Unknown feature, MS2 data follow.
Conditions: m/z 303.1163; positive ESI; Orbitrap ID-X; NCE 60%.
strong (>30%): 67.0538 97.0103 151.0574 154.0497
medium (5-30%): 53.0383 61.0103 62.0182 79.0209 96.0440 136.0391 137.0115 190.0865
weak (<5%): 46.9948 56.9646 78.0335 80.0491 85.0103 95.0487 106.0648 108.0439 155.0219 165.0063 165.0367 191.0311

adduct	[M+H]+
formula	C16H18N2O2S
smiles	c1ccn(C)c(=O)c1C(=O)NC1(c2cccs2)CCCC1
